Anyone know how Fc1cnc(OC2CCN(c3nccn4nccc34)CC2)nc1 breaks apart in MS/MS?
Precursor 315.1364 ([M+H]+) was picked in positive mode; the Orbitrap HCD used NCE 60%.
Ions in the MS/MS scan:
201.114  38 C11H13N4+
173.082  95 C9H9N4+
147.066  999 C7H7N4+
146.071  31 C8H8N3+
120.056  71 C6H6N3+
115.030  25 C4H4FN2O+
67.054  33 C5H7+
55.054  29 C4H7+
